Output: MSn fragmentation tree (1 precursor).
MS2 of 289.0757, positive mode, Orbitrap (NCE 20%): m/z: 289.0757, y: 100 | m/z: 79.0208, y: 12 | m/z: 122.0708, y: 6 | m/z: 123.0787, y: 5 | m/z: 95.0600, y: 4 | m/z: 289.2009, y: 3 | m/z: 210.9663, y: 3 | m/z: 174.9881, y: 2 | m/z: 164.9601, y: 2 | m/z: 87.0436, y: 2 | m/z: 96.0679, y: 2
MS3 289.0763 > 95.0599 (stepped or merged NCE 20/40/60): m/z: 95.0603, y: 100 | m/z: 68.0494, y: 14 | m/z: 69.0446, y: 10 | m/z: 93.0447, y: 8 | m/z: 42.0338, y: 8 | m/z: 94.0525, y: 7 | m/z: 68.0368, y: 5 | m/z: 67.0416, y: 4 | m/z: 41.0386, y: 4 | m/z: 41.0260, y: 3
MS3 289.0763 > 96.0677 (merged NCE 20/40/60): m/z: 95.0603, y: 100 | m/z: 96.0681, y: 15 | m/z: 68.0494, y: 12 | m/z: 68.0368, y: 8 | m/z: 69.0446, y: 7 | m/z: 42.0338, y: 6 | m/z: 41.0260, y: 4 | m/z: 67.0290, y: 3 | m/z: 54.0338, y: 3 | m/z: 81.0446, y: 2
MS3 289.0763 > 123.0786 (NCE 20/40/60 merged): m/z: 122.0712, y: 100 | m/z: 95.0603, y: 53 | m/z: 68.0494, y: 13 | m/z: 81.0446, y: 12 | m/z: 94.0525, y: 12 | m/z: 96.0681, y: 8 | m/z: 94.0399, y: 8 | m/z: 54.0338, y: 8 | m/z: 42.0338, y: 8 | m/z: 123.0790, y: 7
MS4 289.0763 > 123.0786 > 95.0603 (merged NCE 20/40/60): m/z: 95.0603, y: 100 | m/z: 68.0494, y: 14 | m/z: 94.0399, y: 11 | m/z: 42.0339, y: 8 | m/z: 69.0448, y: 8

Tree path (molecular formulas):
C13H13N4O2S+ -(C8H6N2O2S)-> C5H7N2+
C13H13N4O2S+ -(C8H5N2O2S)-> C5H8N2+
C13H13N4O2S+ -(C7H4NO2S)-> C6H9N3+ -(CH2N)-> C5H7N2+
Adduct	[M+H]+
Formula	C13H12N4O2S
Smiles	N#Cc1ccc(S(=O)(=O)N2CCn3nccc3C2)cc1
